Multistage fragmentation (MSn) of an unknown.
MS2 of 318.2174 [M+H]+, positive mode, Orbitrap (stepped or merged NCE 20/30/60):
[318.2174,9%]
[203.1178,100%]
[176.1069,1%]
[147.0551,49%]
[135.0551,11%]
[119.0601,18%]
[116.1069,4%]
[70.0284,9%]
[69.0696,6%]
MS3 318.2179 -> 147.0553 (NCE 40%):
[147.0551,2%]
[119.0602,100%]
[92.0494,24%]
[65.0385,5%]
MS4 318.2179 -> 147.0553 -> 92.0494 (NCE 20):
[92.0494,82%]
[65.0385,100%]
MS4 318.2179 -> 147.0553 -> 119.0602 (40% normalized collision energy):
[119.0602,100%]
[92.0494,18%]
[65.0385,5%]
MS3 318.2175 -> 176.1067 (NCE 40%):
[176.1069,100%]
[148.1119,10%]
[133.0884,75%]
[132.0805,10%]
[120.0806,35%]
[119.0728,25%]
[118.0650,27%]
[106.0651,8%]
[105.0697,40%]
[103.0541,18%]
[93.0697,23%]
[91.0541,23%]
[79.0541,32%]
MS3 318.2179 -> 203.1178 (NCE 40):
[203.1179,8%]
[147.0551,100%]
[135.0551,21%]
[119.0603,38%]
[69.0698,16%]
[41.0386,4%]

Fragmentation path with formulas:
C18H28N3O2+ -(C10H21NO)-> C8H7N2O+ -(C2HNO)-> C6H6N+
C18H28N3O2+ -(C10H21NO)-> C8H7N2O+ -(CO)-> C7H7N2+
C18H28N3O2+ -(C6H13NO)-> C12H15N2O+
{"formula": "C18H27N3O2", "smiles": "CC1COCCN(C(=O)Nc2ccccc2N2CCCCC2)C1"}
